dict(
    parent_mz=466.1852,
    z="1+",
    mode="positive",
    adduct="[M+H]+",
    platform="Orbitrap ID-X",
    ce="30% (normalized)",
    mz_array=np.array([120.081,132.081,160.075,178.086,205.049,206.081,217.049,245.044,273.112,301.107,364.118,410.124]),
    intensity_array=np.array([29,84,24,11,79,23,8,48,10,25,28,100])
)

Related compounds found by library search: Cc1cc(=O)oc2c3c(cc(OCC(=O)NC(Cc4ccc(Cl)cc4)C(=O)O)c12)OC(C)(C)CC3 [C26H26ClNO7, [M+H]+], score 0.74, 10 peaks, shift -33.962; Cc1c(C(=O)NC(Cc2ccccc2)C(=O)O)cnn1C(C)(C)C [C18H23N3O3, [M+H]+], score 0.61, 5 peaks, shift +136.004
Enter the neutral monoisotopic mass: 465.1788
Empirical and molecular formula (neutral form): C26H27NO7
Peak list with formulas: 410.124 C22H20NO7+; 364.118 C21H18NO5+; 301.107 C17H17O5+; 245.044 C13H9O5+; 205.049 C11H9O4+; 160.075 C10H10NO+; 132.081 C9H10N+; 120.081 C8H10N+
Telltale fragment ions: 120.081 = phenylalanine immonium
So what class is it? Organic acids and derivatives / Carboxylic acids and derivatives
Candidate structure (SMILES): Cc1cc(=O)oc2c3c(cc(OCC(=O)NC(Cc4ccccc4)C(=O)O)c12)OC(C)(C)CC3
